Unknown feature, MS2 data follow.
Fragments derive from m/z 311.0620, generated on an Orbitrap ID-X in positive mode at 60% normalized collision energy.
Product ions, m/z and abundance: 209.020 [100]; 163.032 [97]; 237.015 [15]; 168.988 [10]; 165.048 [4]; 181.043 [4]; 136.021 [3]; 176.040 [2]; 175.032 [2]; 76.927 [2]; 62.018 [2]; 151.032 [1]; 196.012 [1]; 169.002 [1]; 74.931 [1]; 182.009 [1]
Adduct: [M+H]+
Formula: C12H14N4O2S2
Smiles: CNC(=O)NC(=O)CSc1ncnc2sc(C)c(C)c12
Name: N-{[(5,6-dimethylthieno[2,3-d]pyrimidin-4-yl)sulfanyl]acetyl}-N'-methylurea
